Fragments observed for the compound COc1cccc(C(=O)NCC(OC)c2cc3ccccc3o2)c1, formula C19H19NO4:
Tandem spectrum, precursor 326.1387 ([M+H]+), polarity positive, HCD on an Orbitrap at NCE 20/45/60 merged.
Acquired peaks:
79.054 23
92.025 33
95.049 100
107.049 33
125.059 327
135.044 999
294.113 263
